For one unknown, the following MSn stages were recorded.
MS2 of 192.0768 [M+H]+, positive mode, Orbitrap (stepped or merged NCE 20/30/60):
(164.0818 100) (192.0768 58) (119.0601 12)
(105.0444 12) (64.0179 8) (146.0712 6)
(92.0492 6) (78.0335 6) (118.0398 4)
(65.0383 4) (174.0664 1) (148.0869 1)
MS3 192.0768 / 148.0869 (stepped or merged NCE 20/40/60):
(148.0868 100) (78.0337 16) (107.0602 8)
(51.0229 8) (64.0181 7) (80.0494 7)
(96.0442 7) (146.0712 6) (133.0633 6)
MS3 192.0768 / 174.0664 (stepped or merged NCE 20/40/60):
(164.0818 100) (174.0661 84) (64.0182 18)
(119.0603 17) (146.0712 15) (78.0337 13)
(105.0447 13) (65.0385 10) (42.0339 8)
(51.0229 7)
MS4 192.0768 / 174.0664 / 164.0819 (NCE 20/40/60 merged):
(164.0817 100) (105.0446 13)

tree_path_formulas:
C9H10N3O2+, minus CO2 gives C8H10N3+
C9H10N3O2+, minus H2O gives C9H8N3O+
FORMULA: C9H9N3O2
SMILES: Cc1nn(C)c2nc(C(=O)O)ccc12
NAME: 1,3-dimethyl-1H-pyrazolo[3,4-b]pyridine-6-carboxylic acid
